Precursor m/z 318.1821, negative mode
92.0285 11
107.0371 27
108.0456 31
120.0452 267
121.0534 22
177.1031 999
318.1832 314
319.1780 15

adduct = [M-H]-
neutral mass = 319.1896
formula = C17H25N3O3
fragments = 177.1031 C10H13N2O-; 120.0452 C7H6NO-; 108.0456 C6H6NO-
rdbe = 7
smiles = C1CN(C(=O)NC2CCOC2(C)C)CCN1c1cccc(O)c1
instrument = Bruker timsTOF Pro 2
collision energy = stepped 20/40/60 eV
ccs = 190.8
